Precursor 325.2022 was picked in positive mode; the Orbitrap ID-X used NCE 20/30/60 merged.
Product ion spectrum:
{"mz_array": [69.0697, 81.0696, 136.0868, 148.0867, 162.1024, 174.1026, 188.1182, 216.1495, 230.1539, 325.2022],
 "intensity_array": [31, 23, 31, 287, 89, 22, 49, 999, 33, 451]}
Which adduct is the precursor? [M+H]+
State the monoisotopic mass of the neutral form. 324.1950
Proposed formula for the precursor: C19H25N4O+
Label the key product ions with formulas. 216.1495 C13H18N3+; 188.1182 C11H14N3+; 162.1024 C9H12N3+; 148.0867 C8H10N3+; 136.0868 C7H10N3+
Assignment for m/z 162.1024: C9H12N3+
For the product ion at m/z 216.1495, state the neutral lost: C6H7NO
Formula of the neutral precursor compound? C19H24N4O
Rings/DBs: 10
functional_groups: pyridine, piperidine, pyrimidine
SMILES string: Cc1cccnc1OCC1CCN(c2ncnc3c2CCC3)CC1
Give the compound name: 2-[(1-{5H,6H,7H-cyclopenta[d]pyrimidin-4-yl}piperidin-4-yl)methoxy]-3-methylpyridine
